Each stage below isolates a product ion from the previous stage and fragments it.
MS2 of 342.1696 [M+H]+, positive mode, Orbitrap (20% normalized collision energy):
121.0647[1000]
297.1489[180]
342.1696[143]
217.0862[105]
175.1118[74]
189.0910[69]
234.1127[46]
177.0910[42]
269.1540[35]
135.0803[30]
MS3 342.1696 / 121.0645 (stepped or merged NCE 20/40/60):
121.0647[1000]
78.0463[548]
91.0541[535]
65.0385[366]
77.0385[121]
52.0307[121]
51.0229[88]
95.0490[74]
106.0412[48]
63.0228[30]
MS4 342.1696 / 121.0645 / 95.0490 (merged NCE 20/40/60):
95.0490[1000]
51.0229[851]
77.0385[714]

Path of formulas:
C20H24NO4+, minus C12H15NO3 gives C8H9O+, minus C2H2 gives C6H7O+
State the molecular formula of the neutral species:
C20H23NO4
Connectivity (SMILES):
c1ccc(OC)cc1CNC(=O)COc1cccc2c1OC(C)(C)C2
Identify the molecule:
2-[(2,2-dimethyl-2,3-dihydro-1-benzofuran-7-yl)oxy]-N-[(3-methoxyphenyl)methyl]acetamide
